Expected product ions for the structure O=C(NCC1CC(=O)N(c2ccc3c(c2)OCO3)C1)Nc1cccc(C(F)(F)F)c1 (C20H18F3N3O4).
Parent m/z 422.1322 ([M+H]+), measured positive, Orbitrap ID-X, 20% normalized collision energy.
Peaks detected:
strong (>30%): 261.087 235.108 422.132
medium (5-30%): 162.053
weak (<5%): 382.119
